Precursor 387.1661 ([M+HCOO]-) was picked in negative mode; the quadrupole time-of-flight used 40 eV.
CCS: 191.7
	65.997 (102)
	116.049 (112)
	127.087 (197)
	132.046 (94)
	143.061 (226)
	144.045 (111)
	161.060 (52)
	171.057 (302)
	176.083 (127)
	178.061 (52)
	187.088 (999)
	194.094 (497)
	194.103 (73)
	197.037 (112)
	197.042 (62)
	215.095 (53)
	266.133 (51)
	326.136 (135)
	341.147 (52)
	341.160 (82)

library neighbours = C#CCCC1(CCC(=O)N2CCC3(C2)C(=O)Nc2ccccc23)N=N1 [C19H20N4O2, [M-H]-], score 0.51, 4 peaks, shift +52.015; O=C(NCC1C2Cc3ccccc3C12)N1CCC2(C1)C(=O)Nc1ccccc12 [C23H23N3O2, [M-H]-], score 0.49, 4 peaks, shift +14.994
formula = C18H22N4O3
groups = amide, methoxy, benzene ring, pyrrolidine, pyrazole
smiles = COCc1c(C(=O)N2CC(C)C(C(N)=O)C2)cnn1-c1ccccc1
